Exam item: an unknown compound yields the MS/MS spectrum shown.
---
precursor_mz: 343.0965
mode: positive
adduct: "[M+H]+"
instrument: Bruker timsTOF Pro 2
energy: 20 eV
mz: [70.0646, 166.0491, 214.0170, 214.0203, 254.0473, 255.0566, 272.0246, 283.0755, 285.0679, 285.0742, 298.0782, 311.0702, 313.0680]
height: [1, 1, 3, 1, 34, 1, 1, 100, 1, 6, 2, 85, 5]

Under [M+H]+, neutral M equals 343.0965 - 1.0073 = 342.0892 Da.
Elemental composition C14H18N2O6S (+1.9 ppm, RDBE 7), picked from 102 formulas within 10 ppm.
Explaining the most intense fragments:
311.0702 C13H15N2O5S+, loss of methanol (CH4O)
283.0755 C12H15N2O4S+, loss of C2H4O2
254.0473 C11H12NO4S+, loss of C3H7NO2
214.0170 C8H8NO4S+, loss of C6H11NO2
Fragmentation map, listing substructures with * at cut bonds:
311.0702 *C(=O)c1cc(S(=O)(=O)N2CCCC2)ccc1OCC(N)=O
283.0755 *c1cc(S(=O)(=O)N2CCCC2)ccc1OCC(N)=O
214.0170 *c1cc(S(*)(=O)=O)ccc1OCC(N)=O
Everything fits COC(=O)c1cc(S(=O)(=O)N2CCCC2)ccc1OCC(N)=O, a C14H18N2O6S molecule.
